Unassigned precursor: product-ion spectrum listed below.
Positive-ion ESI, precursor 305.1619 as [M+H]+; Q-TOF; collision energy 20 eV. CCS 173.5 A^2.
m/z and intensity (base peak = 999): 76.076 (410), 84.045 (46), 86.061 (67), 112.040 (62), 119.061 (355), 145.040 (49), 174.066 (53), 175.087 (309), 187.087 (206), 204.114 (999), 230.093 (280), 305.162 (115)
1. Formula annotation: C15H20N4O3
2. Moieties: alcohol; urea; benzene ring
3. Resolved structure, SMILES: CC(O)CNC(=O)NCC(C)c1nc(-c2ccccc2)no1
